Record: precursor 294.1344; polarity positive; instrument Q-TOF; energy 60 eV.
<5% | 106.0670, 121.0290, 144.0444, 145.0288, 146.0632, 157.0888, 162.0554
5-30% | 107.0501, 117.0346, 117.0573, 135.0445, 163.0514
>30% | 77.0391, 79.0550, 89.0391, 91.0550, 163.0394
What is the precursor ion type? [M+H]+
Formula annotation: C15H19NO5
Annotation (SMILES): O=C(O)Cc1ccc(C(=O)NC2(CCO)CCOC2)cc1
